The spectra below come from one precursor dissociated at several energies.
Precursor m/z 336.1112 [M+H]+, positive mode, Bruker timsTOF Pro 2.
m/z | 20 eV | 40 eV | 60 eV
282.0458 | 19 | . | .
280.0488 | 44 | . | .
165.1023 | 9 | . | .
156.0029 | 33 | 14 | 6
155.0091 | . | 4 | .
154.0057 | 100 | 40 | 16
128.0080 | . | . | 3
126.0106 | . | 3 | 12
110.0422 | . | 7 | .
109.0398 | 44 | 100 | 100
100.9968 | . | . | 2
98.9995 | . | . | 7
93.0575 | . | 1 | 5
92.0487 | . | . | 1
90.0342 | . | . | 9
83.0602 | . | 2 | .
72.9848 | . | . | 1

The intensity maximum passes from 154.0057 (C7H5ClNO+) at low energy to 109.0398 (C5H5N2O+) at high energy.
FORMULA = C16H18ClN3O3
SMILES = O=C(Nc1ccc(C(=O)O)c(Cl)c1)c1cc(C)n(C(C)(C)C)n1
